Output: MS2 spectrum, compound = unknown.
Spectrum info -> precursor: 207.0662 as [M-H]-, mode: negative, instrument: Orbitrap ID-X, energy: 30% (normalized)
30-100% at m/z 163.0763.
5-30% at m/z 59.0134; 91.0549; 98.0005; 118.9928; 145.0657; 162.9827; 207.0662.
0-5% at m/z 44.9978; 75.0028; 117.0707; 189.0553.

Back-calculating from [M-H]-, 207.0662 + 1.0073 yields a neutral mass of 208.0735 Da.
The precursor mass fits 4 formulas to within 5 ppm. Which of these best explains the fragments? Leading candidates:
C11H12O4 -0.4 ppm, 79%
C9H14F2OS +0.6 ppm, 18%
C5H13N4O3P +4.6 ppm, 5%
Note: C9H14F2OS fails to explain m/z 163.0763, but C11H12O4 accounts for it as C10H11O2-.
Going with C11H12O4 here - most fragments fit it, -0.4 ppm off, RDBE 6.
Interpretation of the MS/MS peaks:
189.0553 C11H9O3-, loss of water (H2O)
163.0763 C10H11O2-, loss of carbon dioxide (CO2)
145.0657 C10H9O-, loss of CH2O3
117.0707 C9H9-, loss of C2H2O4
98.0005 C4H2O3-, loss of C7H9O
91.0549 C7H7-, loss of C4H4O4
59.0134 C2H3O2-, loss of C9H8O2; acetate or sugar cross-ring ion
Verdict: 2-benzylsuccinic acid, formula C11H12O4, SMILES O=C(O)CC(Cc1ccccc1)C(=O)O.
